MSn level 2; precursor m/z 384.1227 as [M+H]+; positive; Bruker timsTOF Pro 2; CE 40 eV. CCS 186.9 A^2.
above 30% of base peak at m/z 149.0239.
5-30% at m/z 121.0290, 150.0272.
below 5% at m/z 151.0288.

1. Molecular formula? C16H21N3O6S
2. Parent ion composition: C16H22N3O6S+
3. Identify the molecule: 4-{[4-(1,3-dioxaindane-5-carbonyl)piperazin-1-yl]sulfonyl}morpholine
4. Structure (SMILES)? O=C(c1ccc2c(c1)OCO2)N1CCN(S(=O)(=O)N2CCOCC2)CC1
